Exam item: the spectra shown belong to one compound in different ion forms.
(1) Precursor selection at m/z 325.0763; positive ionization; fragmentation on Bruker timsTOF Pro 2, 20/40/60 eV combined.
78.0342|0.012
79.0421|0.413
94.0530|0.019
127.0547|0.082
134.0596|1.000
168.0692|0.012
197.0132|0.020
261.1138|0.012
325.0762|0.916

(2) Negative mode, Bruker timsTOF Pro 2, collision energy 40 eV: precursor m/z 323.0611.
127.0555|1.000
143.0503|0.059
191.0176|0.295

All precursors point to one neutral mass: 324.0690 from 325.0763 as [M+H]+; 324.0684 from 323.0611 as [M-H]-.
1. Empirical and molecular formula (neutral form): C16H12N4O2S
2. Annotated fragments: from the [M+H]+ precursor, 127.0547 C10H7+
3. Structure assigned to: N-{[1,2,4]triazolo[4,3-a]pyridin-3-yl}naphthalene-1-sulfonamide
4. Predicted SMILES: O=S(=O)(Nc1nnc2ccccn12)c1cccc2ccccc12
